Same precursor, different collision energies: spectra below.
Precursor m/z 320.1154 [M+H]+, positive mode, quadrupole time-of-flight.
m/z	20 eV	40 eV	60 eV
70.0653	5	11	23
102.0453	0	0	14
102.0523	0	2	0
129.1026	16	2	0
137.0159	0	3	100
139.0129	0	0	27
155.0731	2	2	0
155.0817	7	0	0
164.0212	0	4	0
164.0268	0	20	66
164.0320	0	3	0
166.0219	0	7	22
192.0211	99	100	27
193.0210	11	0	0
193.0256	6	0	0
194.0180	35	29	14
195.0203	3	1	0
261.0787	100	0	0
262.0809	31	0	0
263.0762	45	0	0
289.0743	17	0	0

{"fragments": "289.0743 C15H14ClN2O2+; 261.0787 C14H14ClN2O+; 192.0211 C10H7ClNO+; 164.0268 C9H7ClN+; 129.1026 C6H13N2O+; 70.0653 C4H8N+", "formula": "C16H18ClN3O2", "smiles": "c1(C)ccc2[nH]c(C(=O)N3CCCC3C(=O)NC)c(Cl)c2c1", "name": "(2S)-1-(3-chloro-5-methyl-1H-indole-2-carbonyl)-N-methylpyrrolidine-2-carboxamide"}
